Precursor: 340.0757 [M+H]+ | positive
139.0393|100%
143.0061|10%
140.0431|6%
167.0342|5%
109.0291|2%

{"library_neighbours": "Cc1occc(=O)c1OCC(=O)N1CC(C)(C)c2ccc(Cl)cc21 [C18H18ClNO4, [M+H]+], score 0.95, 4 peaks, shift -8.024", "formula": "C16H15ClFNO4", "smiles": "Cc1occc(=O)c1OCC(=O)N(C)Cc1ccc(F)c(Cl)c1", "instrument": "Bruker timsTOF Pro 2", "collision_energy": "40 eV", "ccs": "174.9"}
